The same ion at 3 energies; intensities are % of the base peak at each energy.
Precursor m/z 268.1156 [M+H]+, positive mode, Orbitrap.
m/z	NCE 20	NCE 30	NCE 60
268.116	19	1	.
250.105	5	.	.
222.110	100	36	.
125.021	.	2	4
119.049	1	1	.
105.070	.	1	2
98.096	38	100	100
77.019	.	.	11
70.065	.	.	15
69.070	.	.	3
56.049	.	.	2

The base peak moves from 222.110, C10H15F3NO+, at the lowest energy to 98.096, C6H12N+, at the highest.
Assigned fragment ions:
222.110 C10H15F3NO+, 98.096 C6H12N+, 77.019 C3H3F2+, 70.065 C4H8N+
Formula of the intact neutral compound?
C11H16F3NO3
Canonical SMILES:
CC1(C(=O)O)CCCN(C(=O)CCC(F)(F)F)C1
